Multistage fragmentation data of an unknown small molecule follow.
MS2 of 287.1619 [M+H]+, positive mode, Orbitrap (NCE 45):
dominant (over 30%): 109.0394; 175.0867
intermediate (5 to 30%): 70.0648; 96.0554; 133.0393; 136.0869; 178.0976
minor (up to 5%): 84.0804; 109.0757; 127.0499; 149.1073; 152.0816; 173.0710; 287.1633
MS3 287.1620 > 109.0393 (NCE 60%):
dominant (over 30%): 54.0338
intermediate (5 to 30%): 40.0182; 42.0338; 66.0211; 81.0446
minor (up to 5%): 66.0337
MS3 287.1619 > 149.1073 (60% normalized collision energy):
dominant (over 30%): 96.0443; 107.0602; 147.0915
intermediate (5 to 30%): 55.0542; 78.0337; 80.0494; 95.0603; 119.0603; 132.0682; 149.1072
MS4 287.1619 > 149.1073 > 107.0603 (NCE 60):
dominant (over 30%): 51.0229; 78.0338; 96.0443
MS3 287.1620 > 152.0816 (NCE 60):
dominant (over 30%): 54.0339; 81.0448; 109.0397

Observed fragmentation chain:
C14H19N6O+ -(C5H6N4O)-> C9H13N2+ -(C3H6)-> C6H7N2+
Formula: C14H18N6O
Smiles: n1cc(CNC(=O)c2ccc(N3CCCC3)nc2)nn1C
